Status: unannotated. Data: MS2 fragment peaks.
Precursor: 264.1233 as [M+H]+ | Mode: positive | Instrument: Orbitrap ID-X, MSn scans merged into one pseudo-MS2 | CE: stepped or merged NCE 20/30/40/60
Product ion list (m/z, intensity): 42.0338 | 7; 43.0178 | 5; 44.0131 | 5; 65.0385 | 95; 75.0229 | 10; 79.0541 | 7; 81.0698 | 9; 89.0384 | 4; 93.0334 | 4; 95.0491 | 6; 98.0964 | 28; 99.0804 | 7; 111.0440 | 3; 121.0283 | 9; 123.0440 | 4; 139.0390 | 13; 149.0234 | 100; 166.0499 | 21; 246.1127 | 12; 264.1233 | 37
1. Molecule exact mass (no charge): 263.1158
2. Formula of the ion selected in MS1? C14H18NO4+
3. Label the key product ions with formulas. 149.0234 C8H5O3+; 98.0964 C6H12N+; 65.0385 C5H5+
4. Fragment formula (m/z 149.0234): C8H5O3+
5. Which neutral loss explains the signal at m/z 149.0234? C6H13NO
6. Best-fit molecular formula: C14H17NO4
7. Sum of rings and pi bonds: 7
8. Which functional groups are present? carboxylic acid; amide; benzene ring
9. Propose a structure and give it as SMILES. CC1(C)OCCC1NC(=O)c1ccc(C(=O)O)cc1
